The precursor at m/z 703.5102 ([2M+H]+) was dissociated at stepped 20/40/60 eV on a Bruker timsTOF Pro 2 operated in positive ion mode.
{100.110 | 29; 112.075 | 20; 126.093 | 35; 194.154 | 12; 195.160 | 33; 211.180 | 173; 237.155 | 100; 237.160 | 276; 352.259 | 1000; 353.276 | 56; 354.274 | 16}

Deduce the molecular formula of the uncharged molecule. C19H33N3O3
Substructures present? amide, alcohol, urea, piperidine
Structure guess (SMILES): C(=O)(C1CCN(C(=O)NC2CCC(O)CC2)CC1)N1CCCCCC1
